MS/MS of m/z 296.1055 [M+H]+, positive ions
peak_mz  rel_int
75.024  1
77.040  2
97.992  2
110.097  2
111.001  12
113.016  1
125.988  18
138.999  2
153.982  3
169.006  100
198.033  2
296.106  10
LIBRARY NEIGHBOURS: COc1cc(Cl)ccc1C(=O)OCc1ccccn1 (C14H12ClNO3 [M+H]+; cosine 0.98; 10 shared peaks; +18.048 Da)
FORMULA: C15H18ClNO3
PRECURSOR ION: C15H19ClNO3+
FRAGMENTS: 169.006 C8H6ClO2+, 153.982 C7H3ClO2+, 125.988 C6H3ClO+, 111.001 C6H4Cl+
SMILES: Clc1ccc(C(=O)N2CCC23CCCOC3)c(OC)c1
INSTRUMENT: Bruker timsTOF Pro 2
COLLISION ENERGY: 20/40/60 eV combined
CCS: 164.0
